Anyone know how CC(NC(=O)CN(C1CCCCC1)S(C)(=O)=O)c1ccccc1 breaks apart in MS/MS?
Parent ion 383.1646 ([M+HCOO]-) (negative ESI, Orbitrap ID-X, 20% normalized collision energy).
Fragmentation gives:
Masse 44.998 Int. 100; Masse 63.962 Int. 2; Masse 78.985 Int. 50; Masse 259.181 Int. 3; Masse 337.159 Int. 75
